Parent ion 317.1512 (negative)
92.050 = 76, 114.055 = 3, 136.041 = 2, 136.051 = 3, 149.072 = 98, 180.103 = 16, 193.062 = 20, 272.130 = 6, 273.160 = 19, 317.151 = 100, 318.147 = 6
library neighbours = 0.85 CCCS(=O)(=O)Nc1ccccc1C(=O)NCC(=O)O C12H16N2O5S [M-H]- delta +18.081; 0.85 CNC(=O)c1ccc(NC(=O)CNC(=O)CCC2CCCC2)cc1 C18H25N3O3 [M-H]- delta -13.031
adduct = [M-H]-
candidate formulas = C17H28ClFS (+0.2 ppm), C8H24FN6O4P (+1.3 ppm), C17H22N2O4 (+1.6 ppm), C13H26F3O3P (+4.1 ppm), C17H22F4O (-6.9 ppm); 33 CHNOPSFCl formulas within 10 ppm
formula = C17H22N2O4
fragments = 193.062 C9H9N2O3-; 149.072 C8H9N2O-; 92.050 C6H6N-
groups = carboxylic acid, amide, benzene ring
smiles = O=C(CCC1CCCC1)NCC(=O)Nc1cccc(C(=O)O)c1
name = 3-[2-(3-cyclopentylpropanamido)acetamido]benzoic acid
instrument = Bruker timsTOF Pro 2
collision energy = 20/40/60 eV combined
ccs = 185.7
